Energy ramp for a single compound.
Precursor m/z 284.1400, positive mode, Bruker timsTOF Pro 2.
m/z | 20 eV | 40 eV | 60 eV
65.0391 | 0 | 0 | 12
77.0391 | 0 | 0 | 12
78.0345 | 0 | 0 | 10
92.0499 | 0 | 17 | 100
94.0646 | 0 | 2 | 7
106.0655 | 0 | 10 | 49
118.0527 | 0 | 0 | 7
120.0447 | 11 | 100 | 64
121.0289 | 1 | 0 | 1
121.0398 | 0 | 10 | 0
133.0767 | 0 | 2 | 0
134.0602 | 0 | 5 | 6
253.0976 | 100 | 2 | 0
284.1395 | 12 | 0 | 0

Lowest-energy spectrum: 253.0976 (C15H13N2O2+) on top. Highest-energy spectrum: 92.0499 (C6H6N+) on top.
Question: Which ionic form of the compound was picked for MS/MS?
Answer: [M+H]+
Question: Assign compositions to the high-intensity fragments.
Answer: 253.0976 C15H13N2O2+, 120.0447 C7H6NO+, 106.0655 C7H8N+, 92.0499 C6H6N+, 78.0345 C5H4N+, 77.0391 C6H5+
Question: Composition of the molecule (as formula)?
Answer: C16H17N3O2
Question: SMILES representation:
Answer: CNC(=O)c1ccc(NC(=O)CCc2cccnc2)cc1
